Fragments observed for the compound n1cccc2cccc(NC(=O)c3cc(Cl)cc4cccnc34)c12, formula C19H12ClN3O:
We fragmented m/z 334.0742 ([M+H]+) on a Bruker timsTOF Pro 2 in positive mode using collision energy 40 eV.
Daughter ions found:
{190.0061, 100} [C10H5ClNO+]; {162.0110, 27} [C9H5ClN+]; {316.0642, 15} [C19H11ClN3+]; {315.0562, 3} [C19H10ClN3+]; {127.0420, 2} [C9H5N+]
